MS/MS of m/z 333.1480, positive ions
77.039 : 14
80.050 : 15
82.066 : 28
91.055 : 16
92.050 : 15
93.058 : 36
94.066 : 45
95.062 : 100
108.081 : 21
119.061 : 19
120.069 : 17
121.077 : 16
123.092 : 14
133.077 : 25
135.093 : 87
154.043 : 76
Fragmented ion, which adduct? [M+H]+. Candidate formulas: C17H21ClN4O (+1.0 ppm), C13H22FN4O3P (-1.9 ppm), C18H16N6O (+6.5 ppm), C14H21FN2O6 (+7.1 ppm); 60 CHNOPSFCl formulas within 10 ppm. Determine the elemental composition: C17H21ClN4O. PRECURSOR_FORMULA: C17H22ClN4O+. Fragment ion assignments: 154.043 C8H9ClN+; 135.093 C8H11N2+; 119.061 C7H7N2+; 108.081 C7H10N+; 95.062 C5H7N2+; 94.066 C6H8N+; 93.058 C6H7N+; 82.066 C5H8N+. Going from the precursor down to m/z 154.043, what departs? C9H13N3O. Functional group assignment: amide; tertiary amine; benzene ring; pyrrolidine; pyrazole; aryl chloride. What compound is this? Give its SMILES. Cc1ccc(Cl)cc1NC(=O)CN1CCCC1c1ccnn1C. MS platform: Bruker timsTOF Pro 2. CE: 60 eV. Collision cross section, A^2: 176.8.
